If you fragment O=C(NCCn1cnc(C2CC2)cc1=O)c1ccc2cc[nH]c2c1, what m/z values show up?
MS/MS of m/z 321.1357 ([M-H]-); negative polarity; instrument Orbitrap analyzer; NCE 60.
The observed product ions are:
mz,intensity,formula
65.0390,46,
116.0499,66,C8H6N-
135.0556,999,C7H7N2O-
141.0451,205,C9H5N2-
155.0606,754,C10H7N2-
185.0710,248,C11H9N2O-
